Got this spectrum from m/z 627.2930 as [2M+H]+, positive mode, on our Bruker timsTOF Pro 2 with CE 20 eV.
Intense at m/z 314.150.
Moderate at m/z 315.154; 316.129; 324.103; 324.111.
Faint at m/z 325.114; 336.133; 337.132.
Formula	C17H19N3O3
Fragments	314.150 C17H20N3O3+
